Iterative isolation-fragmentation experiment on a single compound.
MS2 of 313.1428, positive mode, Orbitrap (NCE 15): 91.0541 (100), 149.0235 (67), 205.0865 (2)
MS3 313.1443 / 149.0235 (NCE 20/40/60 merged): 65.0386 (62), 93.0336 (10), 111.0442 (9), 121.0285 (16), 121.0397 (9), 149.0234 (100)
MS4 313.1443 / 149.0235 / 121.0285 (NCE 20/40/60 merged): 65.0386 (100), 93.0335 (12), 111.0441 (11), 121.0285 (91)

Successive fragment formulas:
C19H21O4+, minus C11H16O gives C8H5O3+, minus CO gives C7H5O2+
- Ion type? [M+H]+
- Molecular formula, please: C19H20O4
- What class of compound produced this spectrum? Benzene and substituted derivatives / Benzoic acids and derivatives
- Compound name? Benzyl butyl phthalate
- Top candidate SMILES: CCCCOC(=O)c1ccccc1C(=O)OCc1ccccc1
